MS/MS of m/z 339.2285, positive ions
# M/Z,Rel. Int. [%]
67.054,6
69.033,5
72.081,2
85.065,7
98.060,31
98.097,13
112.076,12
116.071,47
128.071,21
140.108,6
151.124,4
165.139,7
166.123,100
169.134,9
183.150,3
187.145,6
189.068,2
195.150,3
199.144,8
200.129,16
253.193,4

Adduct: [M+H]+
Formula: C18H30N2O4
Fragments: 166.123 C10H16NO+, 116.071 C5H10NO2+, 98.060 C5H8NO+
Smiles: CC1(C)CN(C(=O)C2CC2)CCN1C(=O)CCOC1CCOCC1
Name: 1-(4-cyclopropanecarbonyl-2,2-dimethylpiperazin-1-yl)-3-(oxan-4-yloxy)propan-1-one
Instrument: Bruker timsTOF Pro 2
Collision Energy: 40 eV
Ccs: 190.8
